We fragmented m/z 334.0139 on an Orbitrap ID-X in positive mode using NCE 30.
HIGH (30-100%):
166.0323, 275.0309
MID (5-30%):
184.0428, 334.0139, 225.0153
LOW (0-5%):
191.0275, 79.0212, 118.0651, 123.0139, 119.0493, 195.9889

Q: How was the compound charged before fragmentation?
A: [M+H]+
Q: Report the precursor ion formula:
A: C14H12N3OS3+
Q: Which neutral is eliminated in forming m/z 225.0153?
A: C5H3NS
Q: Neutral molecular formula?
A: C14H11N3OS3
Q: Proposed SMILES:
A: Cc1sc2nc3n(c(=O)c2c1C)N=C(c1cccs1)CS3
